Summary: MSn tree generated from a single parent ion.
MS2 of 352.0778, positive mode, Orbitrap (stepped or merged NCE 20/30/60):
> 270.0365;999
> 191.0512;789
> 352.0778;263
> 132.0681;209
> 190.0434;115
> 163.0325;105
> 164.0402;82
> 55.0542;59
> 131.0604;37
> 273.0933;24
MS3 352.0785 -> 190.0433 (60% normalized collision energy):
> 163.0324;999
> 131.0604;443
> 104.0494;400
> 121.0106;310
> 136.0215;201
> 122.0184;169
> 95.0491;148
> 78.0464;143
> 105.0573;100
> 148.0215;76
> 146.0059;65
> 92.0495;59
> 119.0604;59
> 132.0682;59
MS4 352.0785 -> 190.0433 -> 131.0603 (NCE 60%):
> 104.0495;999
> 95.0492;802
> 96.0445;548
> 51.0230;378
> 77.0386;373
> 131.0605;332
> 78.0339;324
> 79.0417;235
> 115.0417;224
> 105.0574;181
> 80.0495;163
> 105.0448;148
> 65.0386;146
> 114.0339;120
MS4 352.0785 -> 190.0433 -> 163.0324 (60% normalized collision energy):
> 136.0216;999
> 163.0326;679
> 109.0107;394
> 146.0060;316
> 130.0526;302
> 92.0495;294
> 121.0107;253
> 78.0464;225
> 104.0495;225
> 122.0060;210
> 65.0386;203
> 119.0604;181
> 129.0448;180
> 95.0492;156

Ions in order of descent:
C15H18N3O3S2+ -(C6H10O3S)-> C9H8N3S+ -(CHNS)-> C8H7N2+
C15H18N3O3S2+ -(C6H10O3S)-> C9H8N3S+ -(CHN)-> C8H7N2S+
ADDUCT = [M+H]+
FORMULA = C15H17N3O3S2
SMILES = C(C=C)CC(=O)Nc1nc(-c2ccc(NS(C)(=O)=O)cc2)cs1
NAME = N-[4-(4-methanesulfonamidophenyl)-1,3-thiazol-2-yl]pent-4-enamide
